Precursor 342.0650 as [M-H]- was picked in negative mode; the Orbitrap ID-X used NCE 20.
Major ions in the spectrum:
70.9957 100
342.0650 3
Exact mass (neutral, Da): 343.0715
MolecularFormula: C13H12F3N5OS
Putative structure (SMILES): Cc1nnsc1C(=O)NC1CN(c2cc(C(F)(F)F)ccn2)C1
